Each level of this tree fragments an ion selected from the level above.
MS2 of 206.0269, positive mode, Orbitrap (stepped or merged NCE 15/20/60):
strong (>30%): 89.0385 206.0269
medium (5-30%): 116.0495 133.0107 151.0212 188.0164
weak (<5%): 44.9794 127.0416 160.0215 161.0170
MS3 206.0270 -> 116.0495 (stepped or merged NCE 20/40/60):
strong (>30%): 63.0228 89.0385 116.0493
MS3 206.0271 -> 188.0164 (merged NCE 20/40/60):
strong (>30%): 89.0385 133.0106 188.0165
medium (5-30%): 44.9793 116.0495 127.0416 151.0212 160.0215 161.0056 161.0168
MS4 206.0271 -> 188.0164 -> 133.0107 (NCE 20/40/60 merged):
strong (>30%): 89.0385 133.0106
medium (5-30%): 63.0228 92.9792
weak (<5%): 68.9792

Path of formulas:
C10H8NO2S+ -(H2O)-> C10H6NOS+ -(C2HNO)-> C8H5S+
Question: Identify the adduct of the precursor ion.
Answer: [M+H]+
Question: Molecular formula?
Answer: C10H7NO2S
Question: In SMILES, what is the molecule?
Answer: O=C(O)c1ncsc1-c1ccccc1
